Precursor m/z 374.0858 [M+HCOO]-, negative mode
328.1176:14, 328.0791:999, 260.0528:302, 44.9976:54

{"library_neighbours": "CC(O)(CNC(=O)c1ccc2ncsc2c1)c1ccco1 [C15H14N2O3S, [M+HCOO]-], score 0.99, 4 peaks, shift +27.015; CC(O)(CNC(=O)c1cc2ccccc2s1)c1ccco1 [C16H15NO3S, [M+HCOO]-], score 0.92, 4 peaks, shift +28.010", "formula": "C15H14F3NO4", "fragments": "328.0791 C15H13F3NO4-", "smiles": "C(=O)(NCC(C)(O)c1ccco1)c1ccc(OC(F)(F)F)cc1", "instrument": "Orbitrap ID-X", "collision_energy": "NCE 20%"}
